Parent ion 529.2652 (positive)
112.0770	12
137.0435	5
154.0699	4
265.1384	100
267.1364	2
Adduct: [2M+H]+
Neutral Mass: 264.1296
Formula: C14H20N2OS
Smiles: c1ccccc1SCCNC(=O)C1CCCNC1
Instrument: Bruker timsTOF Pro 2
Collision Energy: 40 eV
Ccs: 235.0
